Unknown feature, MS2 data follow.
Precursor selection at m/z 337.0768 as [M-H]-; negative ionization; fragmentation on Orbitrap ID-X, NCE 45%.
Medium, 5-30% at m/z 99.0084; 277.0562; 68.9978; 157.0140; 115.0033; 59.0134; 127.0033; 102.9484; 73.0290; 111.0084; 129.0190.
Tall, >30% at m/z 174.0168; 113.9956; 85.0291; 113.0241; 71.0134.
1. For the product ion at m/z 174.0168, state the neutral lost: C6H11O5
2. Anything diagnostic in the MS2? 113.0241 = hexuronic-acid or hexose ring fragment, 59.0134 = acetate or sugar cross-ring ion
3. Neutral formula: C12H18O11
4. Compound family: Fatty Acyls / Fatty acyl glycosides
5. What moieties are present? lactone, alcohol, glycoside
6. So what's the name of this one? ascorbyl glucoside
7. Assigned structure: O=C1OC(C(O)CO)C(O)=C1OC1OC(CO)C(O)C(O)C1O
8. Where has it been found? Lycium barbarum
